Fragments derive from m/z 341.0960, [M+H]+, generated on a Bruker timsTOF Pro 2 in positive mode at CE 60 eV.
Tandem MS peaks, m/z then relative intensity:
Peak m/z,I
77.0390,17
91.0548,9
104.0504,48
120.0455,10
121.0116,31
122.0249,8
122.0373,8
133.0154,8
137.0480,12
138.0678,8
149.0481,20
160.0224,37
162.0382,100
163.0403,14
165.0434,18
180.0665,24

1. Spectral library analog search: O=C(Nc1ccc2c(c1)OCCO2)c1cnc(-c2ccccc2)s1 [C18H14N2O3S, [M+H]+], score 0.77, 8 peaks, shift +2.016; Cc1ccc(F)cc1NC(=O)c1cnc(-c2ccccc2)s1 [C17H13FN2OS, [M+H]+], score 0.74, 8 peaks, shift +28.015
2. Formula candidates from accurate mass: C18H16N2O3S (+1.6 ppm), C7H19ClF2N6O3S (-2.6 ppm), C17H18ClFO4 (+2.8 ppm); 95 CHNOPSFCl formulas within 10 ppm
3. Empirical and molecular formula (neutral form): C18H16N2O3S
4. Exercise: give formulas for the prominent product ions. 180.0665 C9H10NO3+; 162.0382 C9H8NS+; 160.0224 C9H6NS+; 149.0481 C8H7NO2+; 137.0480 C7H7NO2+; 120.0455 C7H6NO+; 104.0504 C7H6N+; 77.0390 C6H5+
5. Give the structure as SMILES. COc1cc(NC(=O)c2cnc(-c3ccccc3)s2)cc(OC)c1
